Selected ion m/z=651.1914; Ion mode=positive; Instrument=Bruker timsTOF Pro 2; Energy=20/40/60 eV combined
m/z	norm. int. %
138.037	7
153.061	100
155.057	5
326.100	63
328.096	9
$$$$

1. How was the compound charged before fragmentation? [2M+H]+
2. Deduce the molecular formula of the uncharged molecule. C14H19N3O2S2
3. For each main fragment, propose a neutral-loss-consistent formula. 138.037 C7H8NS+
4. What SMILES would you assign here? CSc1ccc(N(C)S(=O)(=O)c2cn(C(C)C)cn2)cc1
